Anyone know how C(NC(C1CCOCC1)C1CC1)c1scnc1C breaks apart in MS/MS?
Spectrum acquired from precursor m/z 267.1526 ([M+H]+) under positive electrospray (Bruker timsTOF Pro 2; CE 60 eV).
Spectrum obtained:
112.022 514 C5H6NS+
105.070 30 C8H9+
100.022 229 C4H6NS+
95.086 126 C7H11+
93.070 161 C7H9+
91.055 554 C7H7+
85.012 295
83.050 57 C5H7O+
81.071 116 C6H9+
79.055 405 C6H7+
77.040 999 C6H5+
73.012 40
67.055 212 C5H7+
65.040 52 C5H5+
